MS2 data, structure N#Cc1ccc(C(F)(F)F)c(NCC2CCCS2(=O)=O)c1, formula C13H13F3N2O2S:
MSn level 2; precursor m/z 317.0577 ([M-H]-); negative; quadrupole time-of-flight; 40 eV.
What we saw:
LARGE, 30-100% at m/z 90.9851 [C2H3O2S-].
MEDIUM, 5-30% at m/z 119.0167 [C4H7O2S-] / 185.0323 [C8H4F3N2-].
SMALL, 0-5% at m/z 63.9618 [O2S-] / 78.9847 [CH3O2S-] / 93.0005 [C2H5O2S-] / 170.0224 [C8H3F3N-] / 181.0766 / 191.0614 / 251.0810 [C13H10F3N2-].
Ion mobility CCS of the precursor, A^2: 171.3
